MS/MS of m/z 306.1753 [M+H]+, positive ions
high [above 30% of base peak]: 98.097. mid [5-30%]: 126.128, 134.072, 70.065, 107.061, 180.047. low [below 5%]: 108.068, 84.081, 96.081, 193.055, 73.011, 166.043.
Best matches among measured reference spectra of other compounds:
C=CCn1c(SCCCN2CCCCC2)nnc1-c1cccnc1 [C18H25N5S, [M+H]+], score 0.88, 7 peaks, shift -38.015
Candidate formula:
C15H23N5S
Parent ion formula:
C15H24N5S+
Which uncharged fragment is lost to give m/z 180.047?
C8H16N
Q: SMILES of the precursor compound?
Cc1cc2nnc(SCCCN3CCCCC3)n2c(C)n1
MS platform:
Bruker timsTOF Pro 2
Which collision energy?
60 eV
Collision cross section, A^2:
172.0
